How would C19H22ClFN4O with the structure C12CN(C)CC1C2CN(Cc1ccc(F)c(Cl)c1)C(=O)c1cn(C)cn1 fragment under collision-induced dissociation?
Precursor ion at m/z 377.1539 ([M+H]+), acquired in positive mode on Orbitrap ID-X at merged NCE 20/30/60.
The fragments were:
(42.034,3)
(44.049,11)
(58.065,2)
(67.054,11)
(68.049,2)
(79.054,3)
(81.070,3)
(82.065,11)
(94.065,3)
(95.073,5)
(108.081,3)
(110.096,100)
(143.006,12)
(377.155,5)
